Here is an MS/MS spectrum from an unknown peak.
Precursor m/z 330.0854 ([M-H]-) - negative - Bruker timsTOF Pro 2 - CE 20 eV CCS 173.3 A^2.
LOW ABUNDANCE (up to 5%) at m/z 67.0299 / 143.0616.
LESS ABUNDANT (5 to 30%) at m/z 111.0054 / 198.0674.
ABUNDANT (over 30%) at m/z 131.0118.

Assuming [M-H]-, subtracting the adduct gives 330.0854 + 1.0073 = 331.0927 Da for the neutral.
67 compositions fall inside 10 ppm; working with C17H12F3N3O (-1.7 ppm; RDBE 12).
Sub-formulas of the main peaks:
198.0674 C11H8N3O-, loss of C6H3F3
131.0118 C6H2F3-, loss of C11H9N3O
111.0054 C6HF2-, loss of C11H10FN3O
Fragment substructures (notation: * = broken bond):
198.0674 *C(=O)NCc1ccccc1-n1ccnc1
131.0118 *c1c(F)cc(F)cc1F
The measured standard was 2,4,6-trifluoro-N-{[2-(1H-imidazol-1-yl)phenyl]methyl}benzamide (C17H12F3N3O), SMILES c1(F)cc(F)c(C(=O)NCc2ccccc2-n2ccnc2)c(F)c1.
